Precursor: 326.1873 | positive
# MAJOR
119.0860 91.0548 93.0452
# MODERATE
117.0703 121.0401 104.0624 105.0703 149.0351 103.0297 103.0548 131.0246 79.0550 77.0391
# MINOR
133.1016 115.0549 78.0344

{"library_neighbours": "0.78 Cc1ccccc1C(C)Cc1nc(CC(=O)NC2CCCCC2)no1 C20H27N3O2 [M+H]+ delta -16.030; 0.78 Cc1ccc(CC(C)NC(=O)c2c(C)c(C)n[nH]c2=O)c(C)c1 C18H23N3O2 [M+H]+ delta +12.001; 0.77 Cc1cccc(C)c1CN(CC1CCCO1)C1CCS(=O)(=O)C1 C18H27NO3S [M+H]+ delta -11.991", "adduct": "[M+H]+", "formula": "C19H23N3O2", "fragments": "119.0860 C9H11+, 93.0452 C5H5N2+, 91.0548 C7H7+", "rdbe": "10", "smiles": "c1cc(C(C)(C)CNC(=O)c2cccnc2C(N)=O)ccc1CC", "instrument": "Bruker timsTOF Pro 2", "collision_energy": "60 eV", "ccs": "179.2"}
